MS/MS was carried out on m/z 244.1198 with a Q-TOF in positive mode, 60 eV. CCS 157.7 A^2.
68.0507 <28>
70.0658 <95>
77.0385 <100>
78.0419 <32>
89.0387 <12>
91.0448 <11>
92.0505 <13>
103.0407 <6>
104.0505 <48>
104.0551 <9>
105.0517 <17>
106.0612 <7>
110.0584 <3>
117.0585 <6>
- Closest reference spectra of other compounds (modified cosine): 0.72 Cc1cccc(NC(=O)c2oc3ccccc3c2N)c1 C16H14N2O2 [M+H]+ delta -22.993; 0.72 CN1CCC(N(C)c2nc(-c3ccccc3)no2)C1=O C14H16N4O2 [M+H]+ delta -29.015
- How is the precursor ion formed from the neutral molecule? [M+H]+
- Formulas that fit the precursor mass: C12H13N5O (+2.1 ppm), C12H21NS2 (+4.0 ppm), C11H18ClN3O (-5.4 ppm), C7H13F4N5 (+7.5 ppm), C9H19F2NO2S (+8.5 ppm); 11 CHNOPSFCl formulas within 10 ppm
- Identify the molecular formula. C12H13N5O
- Which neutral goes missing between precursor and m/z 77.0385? C6H9N5O
- Which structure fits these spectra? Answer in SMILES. O=C(Cn1nnc(-c2ccccc2)n1)NC1CC1
